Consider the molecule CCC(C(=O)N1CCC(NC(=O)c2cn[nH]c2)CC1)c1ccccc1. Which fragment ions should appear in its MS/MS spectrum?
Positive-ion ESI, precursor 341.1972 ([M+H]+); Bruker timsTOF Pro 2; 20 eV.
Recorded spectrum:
{84.081, 77} C5H10N+ / {91.055, 106} C7H7+ / {119.086, 254} C9H11+ / {195.124, 999} C9H15N4O+ / {230.154, 21} C15H20NO+ / {247.181, 186} C15H23N2O+ / {341.197, 356} C19H25N4O2+.
